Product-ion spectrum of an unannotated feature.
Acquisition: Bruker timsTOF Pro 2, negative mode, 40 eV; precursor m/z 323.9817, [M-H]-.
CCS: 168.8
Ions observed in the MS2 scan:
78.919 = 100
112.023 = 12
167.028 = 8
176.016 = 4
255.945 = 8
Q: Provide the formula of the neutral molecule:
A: C12H12BrN3OS
Q: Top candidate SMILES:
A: Cc1nc(C)c(CNC(=O)c2cncc(Br)c2)s1
